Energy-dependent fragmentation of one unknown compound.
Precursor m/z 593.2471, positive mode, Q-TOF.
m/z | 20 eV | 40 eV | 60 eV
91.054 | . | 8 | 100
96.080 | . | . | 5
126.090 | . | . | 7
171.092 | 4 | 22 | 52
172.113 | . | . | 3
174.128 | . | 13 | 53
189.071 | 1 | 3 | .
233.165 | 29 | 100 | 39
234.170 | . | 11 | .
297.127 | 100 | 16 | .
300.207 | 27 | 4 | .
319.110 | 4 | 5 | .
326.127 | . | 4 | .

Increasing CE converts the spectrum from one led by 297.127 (C14H21N2O3S+) to one led by 91.054 (C7H7+).
{"adduct": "[2M+H]+", "fragments": "297.127 C14H21N2O3S+; 91.054 C7H7+", "formula": "C14H20N2O3S", "name": "N-(1-phenylmethanesulfonylpiperidin-3-yl)acetamide", "smiles": "C(C)(=O)NC1CCCN(S(=O)(=O)Cc2ccccc2)C1"}
